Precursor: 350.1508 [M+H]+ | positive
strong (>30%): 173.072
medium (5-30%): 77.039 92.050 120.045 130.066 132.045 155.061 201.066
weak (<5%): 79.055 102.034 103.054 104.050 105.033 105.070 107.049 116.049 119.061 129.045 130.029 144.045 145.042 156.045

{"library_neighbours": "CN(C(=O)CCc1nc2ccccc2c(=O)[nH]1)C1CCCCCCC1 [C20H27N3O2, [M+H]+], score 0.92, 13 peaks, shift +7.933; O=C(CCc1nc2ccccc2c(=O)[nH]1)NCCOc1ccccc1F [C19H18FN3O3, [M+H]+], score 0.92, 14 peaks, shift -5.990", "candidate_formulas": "C20H19N3O3 (+2.5 ppm), C10H17F6N7 (-4.1 ppm), C17H23ClF3NO (+4.3 ppm), C10H25FN3O7P (+6.0 ppm); 65 CHNOPSFCl formulas within 10 ppm", "formula": "C20H19N3O3", "fragments": "173.072 C10H9N2O+; 132.045 C8H6NO+; 130.066 C9H8N+", "smiles": "O=C(CCc1nc2ccccc2c(=O)[nH]1)N1CC(Oc2ccccc2)C1", "instrument": "Bruker timsTOF Pro 2", "collision_energy": "60 eV", "ccs": "191.2"}
